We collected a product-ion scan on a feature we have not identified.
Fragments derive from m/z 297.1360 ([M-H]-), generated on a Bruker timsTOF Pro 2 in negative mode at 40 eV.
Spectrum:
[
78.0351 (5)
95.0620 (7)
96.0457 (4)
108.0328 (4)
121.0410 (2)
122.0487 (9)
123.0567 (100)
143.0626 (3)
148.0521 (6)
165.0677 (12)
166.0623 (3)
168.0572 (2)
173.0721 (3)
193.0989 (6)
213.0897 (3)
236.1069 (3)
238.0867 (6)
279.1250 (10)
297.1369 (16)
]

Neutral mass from [M-H]-: 297.1360 + 1.0073 = 298.1433 Da.
There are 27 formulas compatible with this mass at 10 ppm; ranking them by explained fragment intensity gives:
C16H18N4O2 +1.0 ppm, 100%
C13H19FN4O3 -2.8 ppm, 94%
C9H15FN10O +6.2 ppm, 94%
Best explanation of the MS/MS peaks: C16H18N4O2 (+1.0 ppm, RDBE 10).
Breaking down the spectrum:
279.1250 C16H15N4O-, loss of water (H2O)
165.0677 C8H9N2O2-, loss of C8H8N2
148.0521 C7H6N3O-, loss of C9H11NO
123.0567 C6H7N2O-, loss of C10H10N2O
122.0487 C6H6N2O-, loss of C10H11N2O
108.0328 C5H4N2O-, loss of C11H13N2O
96.0457 C5H6NO-, loss of C11H11N3O
95.0620 C5H7N2-, loss of C11H10N2O2
78.0351 C5H4N-, loss of C11H13N3O2
Rough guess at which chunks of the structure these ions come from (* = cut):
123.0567 *c1nc(C)c(C)[nH]c1=O
122.0487 *c1nc(C)c(C)[nH]c1=O
96.0457 *C(=O)NC(*)C1CC1
78.0351 *c1ccncc1
Output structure Cc1nc(C(=O)NC(c2ccncc2)C2CC2)c(=O)[nH]c1C, formula C16H18N4O2.
